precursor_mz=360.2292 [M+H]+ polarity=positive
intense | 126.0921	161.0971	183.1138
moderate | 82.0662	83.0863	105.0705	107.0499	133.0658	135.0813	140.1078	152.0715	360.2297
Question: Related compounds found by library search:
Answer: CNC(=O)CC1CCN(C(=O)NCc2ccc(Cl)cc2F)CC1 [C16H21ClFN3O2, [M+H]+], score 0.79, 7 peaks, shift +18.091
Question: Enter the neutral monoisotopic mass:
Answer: 359.2209
Question: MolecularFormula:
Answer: C20H29N3O3
Question: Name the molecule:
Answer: N-[(1R,2S)-2-(4-ethoxyphenyl)cyclopropyl]-4-[(methylcarbamoyl)methyl]piperidine-1-carboxamide
Question: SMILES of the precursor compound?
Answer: C1CC(CC(=O)NC)CCN1C(=O)NC1CC1c1ccc(OCC)cc1
Question: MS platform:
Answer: Bruker timsTOF Pro 2
Question: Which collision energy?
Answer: stepped 20/40/60 eV
Question: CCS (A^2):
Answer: 195.5
